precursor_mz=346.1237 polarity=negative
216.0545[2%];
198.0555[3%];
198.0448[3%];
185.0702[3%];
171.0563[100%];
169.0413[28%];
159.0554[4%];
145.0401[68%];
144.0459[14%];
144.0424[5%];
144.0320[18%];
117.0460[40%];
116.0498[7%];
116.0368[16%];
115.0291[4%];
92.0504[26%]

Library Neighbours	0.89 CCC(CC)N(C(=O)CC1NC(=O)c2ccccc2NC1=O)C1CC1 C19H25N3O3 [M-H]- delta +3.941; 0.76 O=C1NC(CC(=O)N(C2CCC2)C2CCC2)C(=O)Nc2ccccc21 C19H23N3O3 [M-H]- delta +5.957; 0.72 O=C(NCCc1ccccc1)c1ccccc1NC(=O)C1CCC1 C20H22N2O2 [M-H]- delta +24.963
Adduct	[M-H]-
Formula	C17H21N3O3S
Fragments	171.0563 C10H7N2O-, 169.0413 C10H5N2O-, 145.0401 C8H5N2O-, 144.0459 C9H6NO-, 144.0320 C8H4N2O-, 117.0460 C7H5N2-, 116.0498 C8H6N-, 92.0504 C6H6N-
Smiles	CSC1CCN(C(=O)CC2NC(=O)c3ccccc3NC2=O)CC1
Instrument	Bruker timsTOF Pro 2
Collision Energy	60 eV
Ccs	180.4
